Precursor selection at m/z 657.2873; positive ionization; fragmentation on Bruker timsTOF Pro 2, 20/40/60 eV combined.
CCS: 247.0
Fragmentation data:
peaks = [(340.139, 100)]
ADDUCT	[2M+Na]+
FORMULA	C15H19N5O3
FRAGMENTS	340.139 C15H19N5NaO3+
